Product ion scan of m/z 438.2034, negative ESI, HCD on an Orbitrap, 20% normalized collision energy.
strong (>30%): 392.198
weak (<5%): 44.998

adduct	[M+HCOO]-
neutral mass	393.2052
formula	C23H27N3O3
precursor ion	C24H28N3O5-
fragments	392.198 C23H26N3O3-
smiles	O=C(NC1CCN(C(=O)CCc2ccccc2)CC1)c1cc(C2CC2)[nH]c(=O)c1
